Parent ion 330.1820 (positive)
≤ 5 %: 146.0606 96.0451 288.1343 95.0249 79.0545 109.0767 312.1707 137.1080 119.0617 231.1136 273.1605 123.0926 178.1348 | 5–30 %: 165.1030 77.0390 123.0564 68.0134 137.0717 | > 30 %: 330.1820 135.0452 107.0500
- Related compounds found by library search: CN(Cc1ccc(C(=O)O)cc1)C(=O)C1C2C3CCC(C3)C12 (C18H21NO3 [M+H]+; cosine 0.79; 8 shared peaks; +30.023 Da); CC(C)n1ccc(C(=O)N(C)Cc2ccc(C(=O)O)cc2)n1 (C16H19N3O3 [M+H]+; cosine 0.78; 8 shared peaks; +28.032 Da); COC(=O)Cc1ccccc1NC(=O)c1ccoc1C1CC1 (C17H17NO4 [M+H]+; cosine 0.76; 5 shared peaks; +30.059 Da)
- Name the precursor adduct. [M+H]+
- Which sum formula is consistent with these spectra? C18H23N3O3
- Identify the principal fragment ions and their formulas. 165.1030 C9H13N2O+, 146.0606 C9H8NO+, 137.0717 C7H9N2O+, 135.0452 C8H7O2+, 123.0564 C6H7N2O+, 107.0500 C7H7O+, 77.0390 C6H5+, 68.0134 C3H2NO+
- Compute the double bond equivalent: 9
- Connectivity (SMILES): CCn1cc(C(=O)N(C)Cc2ccc(C(=O)O)cc2)c(C(C)C)n1
- So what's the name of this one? 4-({1-[1-ethyl-3-(propan-2-yl)-1H-pyrazol-4-yl]-N-methylformamido}methyl)benzoic acid
- Instrument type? Bruker timsTOF Pro 2
- CE: 20/40/60 eV combined
- Collision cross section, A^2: 183.7
